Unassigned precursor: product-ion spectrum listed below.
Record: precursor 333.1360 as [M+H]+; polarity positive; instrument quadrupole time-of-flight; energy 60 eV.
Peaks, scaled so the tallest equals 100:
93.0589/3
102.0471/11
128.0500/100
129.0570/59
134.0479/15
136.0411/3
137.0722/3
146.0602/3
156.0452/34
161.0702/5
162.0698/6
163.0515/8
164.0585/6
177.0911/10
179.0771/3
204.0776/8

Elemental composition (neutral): C19H16N4O2. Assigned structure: CN(C)c1nc2cc(NC(=O)c3ccc4ncccc4c3)ccc2o1. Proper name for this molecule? N-[2-(dimethylamino)-1,3-benzoxazol-5-yl]quinoline-6-carboxamide.
